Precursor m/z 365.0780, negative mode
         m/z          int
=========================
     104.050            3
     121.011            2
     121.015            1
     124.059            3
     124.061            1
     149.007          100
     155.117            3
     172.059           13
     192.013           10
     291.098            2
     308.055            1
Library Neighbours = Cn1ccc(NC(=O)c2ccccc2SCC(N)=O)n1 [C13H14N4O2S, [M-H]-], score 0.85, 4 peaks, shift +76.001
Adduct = [M-H]-
Neutral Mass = 366.0850
Formula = C17H16F2N2O3S
Fragments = 192.013 C9H6NO2S-; 172.059 C8H8F2NO-; 149.007 C8H5OS-
Smiles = Cc1ccc(NC(=O)c2ccccc2SCC(N)=O)cc1OC(F)F
Name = 2-[(carbamoylmethyl)sulfanyl]-N-[3-(difluoromethoxy)-4-methylphenyl]benzamide
Instrument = Bruker timsTOF Pro 2
Collision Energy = 40 eV
Ccs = 184.3
